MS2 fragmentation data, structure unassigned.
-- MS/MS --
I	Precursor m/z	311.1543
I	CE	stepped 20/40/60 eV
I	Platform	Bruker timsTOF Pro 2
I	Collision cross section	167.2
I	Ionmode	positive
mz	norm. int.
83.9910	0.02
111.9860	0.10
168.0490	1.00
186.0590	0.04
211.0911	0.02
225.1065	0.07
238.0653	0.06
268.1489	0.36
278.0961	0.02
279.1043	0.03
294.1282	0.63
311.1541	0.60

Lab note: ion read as [M+H]+, so M = 311.1543 - 1.0073 = 310.1470 Da.
Got 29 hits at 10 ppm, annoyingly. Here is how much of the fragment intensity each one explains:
C11H23FN4O3S -1.5 ppm, 89%
C14H22N4O2S +2.2 ppm, 100%
C9H17F3N8O -2.3 ppm, 89%
Since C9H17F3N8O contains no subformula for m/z 111.9860, and C14H22N4O2S yields C4H2NOS+, the latter is preferred.
Fragment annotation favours C14H22N4O2S, with a +2.2 ppm error and RDBE of 6.
How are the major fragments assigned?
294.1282 C14H20N3O2S+, loss of ammonia (H3N)
268.1489 C13H22N3OS+, loss of isocyanic acid (CHNO)
225.1065 C11H17N2OS+, loss of C3H6N2O
168.0490 C8H10NOS+, loss of C6H13N3O
111.9860 C4H2NOS+, loss of C10H21N3O
It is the C14H22N4O2S compound drawn as CC(C)(C)c1nc(C(=O)N2CCCN(C(N)=O)CC2)cs1.
